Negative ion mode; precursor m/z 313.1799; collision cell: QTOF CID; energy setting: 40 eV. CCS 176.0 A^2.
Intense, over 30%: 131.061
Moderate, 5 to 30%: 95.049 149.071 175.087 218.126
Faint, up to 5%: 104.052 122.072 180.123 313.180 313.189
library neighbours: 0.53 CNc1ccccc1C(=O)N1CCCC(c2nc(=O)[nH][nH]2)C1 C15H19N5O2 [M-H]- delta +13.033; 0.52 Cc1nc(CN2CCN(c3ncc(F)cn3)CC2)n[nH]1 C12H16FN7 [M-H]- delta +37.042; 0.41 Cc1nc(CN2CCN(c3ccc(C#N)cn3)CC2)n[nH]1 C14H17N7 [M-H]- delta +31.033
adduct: [M-H]-
formula: C16H22N6O
smiles: CNc1ccccc1C(=O)N1CCN(Cc2n[nH]c(C)n2)CC1
